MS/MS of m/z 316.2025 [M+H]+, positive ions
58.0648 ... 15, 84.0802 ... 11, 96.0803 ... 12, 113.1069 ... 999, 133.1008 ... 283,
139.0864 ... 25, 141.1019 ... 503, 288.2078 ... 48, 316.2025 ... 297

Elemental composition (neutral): C18H25N3O2. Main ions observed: 141.1019 C7H13N2O+, 133.1008 C10H13+, 113.1069 C6H13N2+. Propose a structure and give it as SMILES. Cc1cccc(C)c1CCNC(=O)N1CCN(C2CC2)C(=O)C1. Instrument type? Orbitrap ID-X. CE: NCE 15%.
